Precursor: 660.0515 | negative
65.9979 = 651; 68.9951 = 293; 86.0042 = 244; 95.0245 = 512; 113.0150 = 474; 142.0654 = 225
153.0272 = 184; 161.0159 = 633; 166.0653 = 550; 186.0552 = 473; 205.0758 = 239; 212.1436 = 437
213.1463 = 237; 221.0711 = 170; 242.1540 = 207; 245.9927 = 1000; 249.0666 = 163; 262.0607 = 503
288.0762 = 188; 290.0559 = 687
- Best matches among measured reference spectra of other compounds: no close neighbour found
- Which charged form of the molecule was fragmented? [M+Cl]-
- Determine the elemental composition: C26H17ClF9N3O3
- Product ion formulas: 95.0245 C4H3N2O-, 86.0042 C3HFNO-, 68.9951 CF3-, 65.9979 C3NO-
- Identify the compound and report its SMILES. O=C(CNC(=O)c1ccc(C2=NOC(c3cc(Cl)cc(C(F)(F)F)c3)(C(F)(F)F)C2)c2ccccc12)NCC(F)(F)F
- Compound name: Afoxolaner
- Instrument: Orbitrap ID-X
- Energy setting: 60% (normalized)
